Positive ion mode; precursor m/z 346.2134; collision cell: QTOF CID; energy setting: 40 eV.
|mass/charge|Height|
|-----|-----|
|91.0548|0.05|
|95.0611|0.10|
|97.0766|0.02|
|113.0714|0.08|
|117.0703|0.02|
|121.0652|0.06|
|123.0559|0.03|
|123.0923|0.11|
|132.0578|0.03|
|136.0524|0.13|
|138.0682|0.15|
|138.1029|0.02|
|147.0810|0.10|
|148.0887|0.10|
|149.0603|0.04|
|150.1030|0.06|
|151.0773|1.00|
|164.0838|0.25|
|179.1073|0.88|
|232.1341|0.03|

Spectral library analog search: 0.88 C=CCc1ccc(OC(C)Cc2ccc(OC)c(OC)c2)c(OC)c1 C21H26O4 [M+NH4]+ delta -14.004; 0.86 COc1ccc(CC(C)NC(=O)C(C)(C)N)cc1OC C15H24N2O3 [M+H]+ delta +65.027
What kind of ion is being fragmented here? [M+H]+
State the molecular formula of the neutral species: C19H27N3O3
Note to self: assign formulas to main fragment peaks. 179.1073 C11H15O2+; 164.0838 C8H10N3O+; 151.0773 C9H11O2+; 138.0682 C6H8N3O+; 136.0524 C6H6N3O+
Which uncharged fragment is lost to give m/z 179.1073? C8H13N3O
Peaks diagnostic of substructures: 121.0652 = methoxybenzyl
Resolved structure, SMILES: O(C)c1cc(CC(C)NC2CCOC2c2nccn2C)ccc1OC
